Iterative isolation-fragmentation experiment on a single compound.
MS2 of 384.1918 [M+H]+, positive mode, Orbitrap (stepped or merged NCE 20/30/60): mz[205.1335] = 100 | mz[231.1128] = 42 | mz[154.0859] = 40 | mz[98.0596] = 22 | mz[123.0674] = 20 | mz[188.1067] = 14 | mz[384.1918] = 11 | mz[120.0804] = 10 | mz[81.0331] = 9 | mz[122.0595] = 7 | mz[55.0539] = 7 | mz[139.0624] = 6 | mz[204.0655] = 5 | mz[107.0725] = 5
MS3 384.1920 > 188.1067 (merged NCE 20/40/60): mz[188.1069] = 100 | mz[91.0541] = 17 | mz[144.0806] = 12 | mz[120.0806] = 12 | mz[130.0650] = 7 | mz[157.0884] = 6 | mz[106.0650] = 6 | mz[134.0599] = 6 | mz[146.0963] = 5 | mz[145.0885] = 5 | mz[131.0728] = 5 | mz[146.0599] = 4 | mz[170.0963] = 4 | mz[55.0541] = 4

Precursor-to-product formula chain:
C21H26N3O4+ -(C9H12N2O3)-> C12H14NO+
1. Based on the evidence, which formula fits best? C21H25N3O4
2. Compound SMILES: COc1ccc(NC(=O)NCC2CC(=O)N(c3ccc(C)cc3)C2)cc1OC
